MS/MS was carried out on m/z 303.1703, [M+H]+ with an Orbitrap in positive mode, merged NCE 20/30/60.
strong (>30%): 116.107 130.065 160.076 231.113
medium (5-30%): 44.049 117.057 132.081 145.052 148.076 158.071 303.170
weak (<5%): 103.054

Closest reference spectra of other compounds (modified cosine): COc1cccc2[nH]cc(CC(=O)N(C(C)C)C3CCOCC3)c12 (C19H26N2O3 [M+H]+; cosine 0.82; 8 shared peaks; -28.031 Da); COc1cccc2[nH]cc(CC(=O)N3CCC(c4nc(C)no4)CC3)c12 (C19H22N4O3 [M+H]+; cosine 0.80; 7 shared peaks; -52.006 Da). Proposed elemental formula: C17H22N2O3. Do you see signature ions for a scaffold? 130.065 = indolylmethyl (quinolinium). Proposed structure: COc1cccc2[nH]cc(CC(=O)N3CCOCC3(C)C)c12.
